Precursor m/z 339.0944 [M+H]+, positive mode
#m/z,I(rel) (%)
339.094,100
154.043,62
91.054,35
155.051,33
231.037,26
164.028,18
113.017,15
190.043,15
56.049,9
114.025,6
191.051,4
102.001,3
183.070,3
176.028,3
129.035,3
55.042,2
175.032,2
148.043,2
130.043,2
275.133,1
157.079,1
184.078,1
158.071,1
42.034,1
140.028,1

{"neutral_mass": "338.0871", "candidate_formulas": "C14H18N4O2S2 (0.0 ppm), C9H19ClN8S2 (+2.5 ppm), C16H16ClF5 (+3.1 ppm); 55 CHNOPSFCl formulas within 5 ppm", "formula": "C14H18N4O2S2", "smiles": "N(C)(c1nc(C)ns1)C1CN(S(=O)(=O)Cc2ccccc2)C1", "instrument": "Orbitrap ID-X", "collision_energy": "merged NCE 20/45/60"}
